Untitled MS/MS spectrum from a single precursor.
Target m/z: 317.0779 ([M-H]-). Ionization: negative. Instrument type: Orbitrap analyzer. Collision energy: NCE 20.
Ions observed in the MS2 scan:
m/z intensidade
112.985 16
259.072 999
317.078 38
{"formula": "C15H14N2O6", "smiles": "O=C(O)COc1cccc2c1CN(C1CCC(=O)NC1=O)C2=O"}
